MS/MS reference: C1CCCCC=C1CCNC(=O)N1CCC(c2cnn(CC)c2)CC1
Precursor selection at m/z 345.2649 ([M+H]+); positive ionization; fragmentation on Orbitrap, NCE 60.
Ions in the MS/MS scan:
109.076:999[C6H9N2+] 178.098:708[C9H12N3O+] 163.123:560[C10H15N2+] 135.092:255[C8H11N2+] 149.107:203[C9H13N2+] 206.129:174[C11H16N3O+] 121.076:171[C7H9N2+] 161.107:156[C10H13N2+]
